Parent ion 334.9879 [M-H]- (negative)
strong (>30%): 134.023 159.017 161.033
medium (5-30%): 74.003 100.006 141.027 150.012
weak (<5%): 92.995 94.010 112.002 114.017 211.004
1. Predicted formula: C12H8ClF3N2O2S
2. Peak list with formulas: 161.033 C6H4F3N2-, 159.017 C6H2F3N2-, 141.027 C6H3F2N2-
3. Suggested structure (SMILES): c1(S(=O)(=O)Nc2cc(C(F)(F)F)ccn2)ccc(Cl)cc1
4. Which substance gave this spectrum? 4-chloro-N-[4-(trifluoromethyl)pyridin-2-yl]benzene-1-sulfonamide
5. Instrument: Bruker timsTOF Pro 2
6. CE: 60 eV
7. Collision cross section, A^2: 164.9
